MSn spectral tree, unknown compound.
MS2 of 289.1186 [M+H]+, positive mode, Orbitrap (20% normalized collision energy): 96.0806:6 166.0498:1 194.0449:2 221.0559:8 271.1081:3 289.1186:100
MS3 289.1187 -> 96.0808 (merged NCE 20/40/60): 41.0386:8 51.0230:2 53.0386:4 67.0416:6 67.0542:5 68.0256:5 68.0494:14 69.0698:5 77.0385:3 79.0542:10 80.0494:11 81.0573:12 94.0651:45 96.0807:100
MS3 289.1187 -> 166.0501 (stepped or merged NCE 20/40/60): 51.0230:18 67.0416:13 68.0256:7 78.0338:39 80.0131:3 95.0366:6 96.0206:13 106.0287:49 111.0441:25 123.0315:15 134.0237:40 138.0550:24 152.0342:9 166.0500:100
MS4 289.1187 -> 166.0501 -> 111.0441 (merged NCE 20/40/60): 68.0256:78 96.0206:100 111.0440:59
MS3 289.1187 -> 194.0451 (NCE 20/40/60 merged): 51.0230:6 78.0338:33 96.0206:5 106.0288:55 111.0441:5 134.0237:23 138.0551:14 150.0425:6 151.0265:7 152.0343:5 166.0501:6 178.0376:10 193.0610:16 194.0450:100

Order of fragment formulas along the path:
C15H17N2O4+ -(C9H7NO4)-> C6H10N+
C15H17N2O4+ -(C7H9NO)-> C8H8NO3+ -(C2HNO)-> C6H7O2+
C15H17N2O4+ -(C6H9N)-> C9H8NO4+
1. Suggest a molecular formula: C15H16N2O4
2. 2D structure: CC=C1CC2C(=O)Nc3cc(O)c(OC)cc3C(=O)N2C1
3. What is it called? Oxotomaymycin
4. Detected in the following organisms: Streptomyces achromogenes
